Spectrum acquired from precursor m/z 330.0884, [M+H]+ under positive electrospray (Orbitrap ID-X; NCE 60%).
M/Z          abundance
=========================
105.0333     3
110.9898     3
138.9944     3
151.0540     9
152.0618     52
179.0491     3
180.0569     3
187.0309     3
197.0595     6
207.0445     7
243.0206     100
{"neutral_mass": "329.0819", "precursor_ion": "C18H17ClNO3+", "formula": "C18H16ClNO3", "smiles": "O=C(c1ccc(Cl)cc1)c1ccccc1C(=O)N1CCOCC1", "name": "(4-chlorophenyl)[2-(4-morpholinylcarbonyl)phenyl]methanone"}
